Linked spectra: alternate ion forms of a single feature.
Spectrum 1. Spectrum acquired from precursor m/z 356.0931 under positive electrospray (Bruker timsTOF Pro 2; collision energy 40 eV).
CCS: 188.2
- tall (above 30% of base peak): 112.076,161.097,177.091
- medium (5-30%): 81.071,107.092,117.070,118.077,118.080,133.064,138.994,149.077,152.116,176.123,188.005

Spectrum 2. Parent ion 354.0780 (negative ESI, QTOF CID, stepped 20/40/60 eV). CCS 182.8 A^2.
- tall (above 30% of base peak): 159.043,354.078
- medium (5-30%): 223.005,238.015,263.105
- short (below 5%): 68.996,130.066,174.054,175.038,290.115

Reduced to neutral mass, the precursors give 355.0858 from 356.0931 as [M+H]+, 355.0853 from 354.0780 as [M-H]-.
Q: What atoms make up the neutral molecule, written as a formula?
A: C17H16F3NO2S
Q: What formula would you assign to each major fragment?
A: from the [M-H]- precursor, 238.015 C8H7F3NO2S-, 223.005 C8H6F3O2S-, 159.043 C8H6F3-, 68.996 CF3-
Q: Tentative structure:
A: O=S(=O)(NCC1Cc2ccccc21)c1ccc(CC(F)(F)F)cc1
